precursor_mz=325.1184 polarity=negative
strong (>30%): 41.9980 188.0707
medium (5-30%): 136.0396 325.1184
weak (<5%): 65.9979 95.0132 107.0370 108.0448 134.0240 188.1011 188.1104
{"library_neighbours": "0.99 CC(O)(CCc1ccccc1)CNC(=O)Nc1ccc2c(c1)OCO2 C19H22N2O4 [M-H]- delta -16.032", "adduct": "[M-H]-", "candidate_formulas": "C14H22F3O3P (-0.6 ppm), C16H20F2N2OS (-2.3 ppm), C10H19F5N2O4 (-2.5 ppm), C18H18N2O4 (-3.0 ppm), C10H20ClFN6O3 (-3.9 ppm); 27 CHNOPSFCl formulas within 5 ppm", "formula": "C18H18N2O4", "fragments": "188.0707 C11H10NO2-, 136.0396 C7H6NO2-, 108.0448 C6H6NO-, 95.0132 C5H3O2-, 41.9980 CNO-", "groups": "alcohol; urea; benzene ring", "smiles": "O=C(NCC1(O)CCc2ccccc21)Nc1ccc2c(c1)OCO2", "instrument": "Orbitrap ID-X", "collision_energy": "stepped or merged NCE 15/20/60"}
